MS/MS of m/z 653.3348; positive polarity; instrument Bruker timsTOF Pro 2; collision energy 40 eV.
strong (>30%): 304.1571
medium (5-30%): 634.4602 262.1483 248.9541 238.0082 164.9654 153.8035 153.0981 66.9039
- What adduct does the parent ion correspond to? [2M+H]+
- What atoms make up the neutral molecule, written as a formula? C19H22N2O3
- Predicted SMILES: CCOc1nccc(C)c1C(=O)N1CCC(Oc2ccccc2)C1
- Compound: 2-ethoxy-4-methyl-3-[(3R)-3-phenoxypyrrolidine-1-carbonyl]pyridine
